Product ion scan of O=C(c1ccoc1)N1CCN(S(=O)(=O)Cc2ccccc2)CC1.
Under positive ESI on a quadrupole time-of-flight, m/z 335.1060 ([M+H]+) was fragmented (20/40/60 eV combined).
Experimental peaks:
> 65.039  0.02
> 91.054  1.00 C7H7+
> 95.013  0.08 C5H3O2+
> 113.071  0.07 C5H9N2O+
> 129.070  0.03
> 179.082  0.04 C9H11N2O2+
> 185.061  0.11
> 271.144  0.09
> 335.106  0.02 C16H19N2O4S+
